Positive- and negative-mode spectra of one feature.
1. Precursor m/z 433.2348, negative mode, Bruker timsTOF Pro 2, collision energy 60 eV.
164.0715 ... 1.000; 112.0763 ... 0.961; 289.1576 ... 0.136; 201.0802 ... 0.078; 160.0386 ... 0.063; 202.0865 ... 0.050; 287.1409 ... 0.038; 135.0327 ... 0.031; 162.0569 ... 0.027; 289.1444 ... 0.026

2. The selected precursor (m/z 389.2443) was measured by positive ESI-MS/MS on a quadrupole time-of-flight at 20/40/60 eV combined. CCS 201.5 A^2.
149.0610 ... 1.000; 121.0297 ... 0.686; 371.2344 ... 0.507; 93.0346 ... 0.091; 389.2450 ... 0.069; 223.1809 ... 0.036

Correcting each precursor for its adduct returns 388.2366 from 433.2348 as [M+HCOO]-, 388.2370 from 389.2443 as [M+H]+.
Which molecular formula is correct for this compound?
C22H32N2O4
Major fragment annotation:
from the [M+HCOO]- precursor, 289.1576 C16H21N2O3-, 201.0802 C12H11NO2-, 164.0715 C9H10NO2-, 160.0386 C9H6NO2-, 112.0763 C6H10NO-
In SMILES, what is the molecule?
CCOc1ccc(C(=O)N2CCC(NC(=O)CC3(O)CCCCC3)CC2)cc1
What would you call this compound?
N-[1-(4-ethoxybenzoyl)piperidin-4-yl]-2-(1-hydroxycyclohexyl)acetamide
